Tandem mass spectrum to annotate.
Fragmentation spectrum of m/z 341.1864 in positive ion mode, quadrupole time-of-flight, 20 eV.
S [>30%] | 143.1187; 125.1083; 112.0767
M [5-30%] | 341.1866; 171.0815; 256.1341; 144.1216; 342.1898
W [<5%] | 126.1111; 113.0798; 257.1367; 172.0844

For [M+H]+ the neutral molecule weighs 341.1864 - 1.0073 = 340.1791.
Within 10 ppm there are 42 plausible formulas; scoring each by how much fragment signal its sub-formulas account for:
C13H24N8OS -0.7 ppm, 92%
C20H24N2O3 +1.3 ppm, 92%
C10H22F2N8O3 +2.4 ppm, 92%
C14H25N6O2P +4.3 ppm, 92%
C20H24N2O3 and C13H24N8OS explain the fragments about equally well. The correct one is C20H24N2O3 (+1.3 ppm, RDBE 10).
So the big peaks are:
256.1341 C16H18NO2+, loss of C4H7NO
171.0815 C12H11O+, loss of C8H14N2O2
143.1187 C7H15N2O+, loss of C13H10O2
125.1083 C7H13N2+, loss of C13H12O3
112.0767 C6H10NO+, loss of C14H15NO2
Record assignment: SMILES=COc1ccc2cccc(CC(=O)N(C)CCN3CCCC3=O)c2c1; formula=C20H24N2O3
